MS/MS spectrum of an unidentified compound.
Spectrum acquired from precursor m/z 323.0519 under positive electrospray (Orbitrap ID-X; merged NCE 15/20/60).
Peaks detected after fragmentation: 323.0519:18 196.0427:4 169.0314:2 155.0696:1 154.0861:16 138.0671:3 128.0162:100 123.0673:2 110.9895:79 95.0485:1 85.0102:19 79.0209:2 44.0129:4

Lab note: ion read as [M+H]+, so M = 323.0519 - 1.0073 = 322.0446 Da.
Q: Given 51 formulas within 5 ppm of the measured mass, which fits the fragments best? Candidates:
C14H14N2O3S2 +0.1 ppm, 100%
C9H15ClN6OS2 +2.8 ppm, 93%
C8H15N6O2PS2 +3.3 ppm, 100%
C11H15FN2O4S2 -3.4 ppm, 100%
C11H12F2N2O5S +3.5 ppm, 100%
Tied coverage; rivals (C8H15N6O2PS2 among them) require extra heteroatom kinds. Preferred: C14H14N2O3S2, +0.1 ppm, RDBE 9.
Diagnostic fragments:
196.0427 C9H10NO2S+, loss of C5H5NOS
154.0861 C8H12NO2+, loss of C6H3NOS2
128.0162 C5H6NOS+, loss of C9H9NO2S
110.9895 C5H3OS+, loss of C9H12N2O2S
85.0102 C4H5S+, loss of C10H10N2O3S
44.0129 CH2NO+, loss of C13H13NO2S2
Each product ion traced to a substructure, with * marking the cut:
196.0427 *C(=S)Nc1ccc(OC)c(OC)c1
154.0861 *Nc1ccc(OC)c(OC)c1
128.0162 *NC(=O)c1cccs1
110.9895 *C(=O)c1cccs1
Structure: COc1ccc(NC(=S)NC(=O)c2cccs2)cc1OC (C14H14N2O3S2).
